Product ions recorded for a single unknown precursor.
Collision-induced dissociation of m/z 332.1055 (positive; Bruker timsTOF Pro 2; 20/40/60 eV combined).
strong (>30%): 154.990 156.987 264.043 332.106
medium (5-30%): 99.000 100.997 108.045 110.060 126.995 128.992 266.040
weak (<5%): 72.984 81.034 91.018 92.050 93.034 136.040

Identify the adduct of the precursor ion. [M+H]+
What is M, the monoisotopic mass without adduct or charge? 331.0975
Precursor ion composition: C18H19ClNO3+
Give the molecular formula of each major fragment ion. 264.043 C13H11ClNO3+; 154.990 C7H4ClO2+; 126.995 C6H4ClO+; 110.060 C6H8NO+; 108.045 C6H6NO+; 99.000 C5H4Cl+
Note: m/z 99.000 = C5H4Cl+
Precursor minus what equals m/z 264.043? C5H8
State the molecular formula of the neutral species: C18H18ClNO3
How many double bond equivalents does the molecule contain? 10
Which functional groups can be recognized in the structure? amide; phenol; benzene ring; aryl chloride
Output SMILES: O=C(Nc1ccc(OC2CCCC2)cc1)c1ccc(O)c(Cl)c1
